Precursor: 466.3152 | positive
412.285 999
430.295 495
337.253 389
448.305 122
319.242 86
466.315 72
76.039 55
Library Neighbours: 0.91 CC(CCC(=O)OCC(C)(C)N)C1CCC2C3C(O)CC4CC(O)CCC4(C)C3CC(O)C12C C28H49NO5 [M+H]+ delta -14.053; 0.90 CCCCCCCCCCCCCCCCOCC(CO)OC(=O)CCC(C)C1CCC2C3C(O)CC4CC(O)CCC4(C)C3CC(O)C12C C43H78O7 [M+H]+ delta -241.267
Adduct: [M+H]+
Formula: C26H43NO6
Class: Bile acids, alcohols and derivatives
Np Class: Terpenoids; Steroids
Smiles: CC(CCC(=O)NCC(=O)O)C1CCC2C3C(O)CC4CC(O)CCC4(C)C3CC(O)C12C
Name: Glycocholic acid
Reported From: Homo sapiens
Instrument: Orbitrap ID-X
Collision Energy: NCE 15
